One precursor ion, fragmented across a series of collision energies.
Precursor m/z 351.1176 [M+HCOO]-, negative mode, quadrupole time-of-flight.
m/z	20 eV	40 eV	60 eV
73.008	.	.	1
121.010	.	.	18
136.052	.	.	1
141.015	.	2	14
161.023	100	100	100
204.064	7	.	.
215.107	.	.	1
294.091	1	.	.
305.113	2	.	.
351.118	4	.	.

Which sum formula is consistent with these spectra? C13H17F3N2O3. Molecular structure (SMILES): CC(O)CNC(=O)NCCOc1ccc(C(F)(F)F)cc1.
